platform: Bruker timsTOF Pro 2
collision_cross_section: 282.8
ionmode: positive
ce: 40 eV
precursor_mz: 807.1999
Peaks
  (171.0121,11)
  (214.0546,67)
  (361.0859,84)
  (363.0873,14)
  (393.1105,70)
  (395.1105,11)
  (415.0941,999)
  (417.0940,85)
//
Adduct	[2M+Na]+
Neutral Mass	392.1042
Formula	C18H20N2O6S
Smiles	COC(=O)c1ccccc1NC(=O)CN(C)S(=O)(=O)c1ccc(OC)cc1
